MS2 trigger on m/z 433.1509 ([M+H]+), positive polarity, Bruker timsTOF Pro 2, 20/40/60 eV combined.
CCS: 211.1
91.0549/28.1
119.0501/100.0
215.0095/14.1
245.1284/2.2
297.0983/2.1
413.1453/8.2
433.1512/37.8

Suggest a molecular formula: C21H22F2N4O2S
Substructures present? amide, benzene ring, piperidine, thiophene, pyrazole
Elucidated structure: Cc1ccc(C(=O)N2CCC(NC(=O)c3cc4c(C(F)F)nn(C)c4s3)CC2)cc1
What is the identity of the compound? 3-(difluoromethyl)-1-methyl-N-[1-(4-methylbenzoyl)piperidin-4-yl]-1H-thieno[2,3-c]pyrazole-5-carboxamide
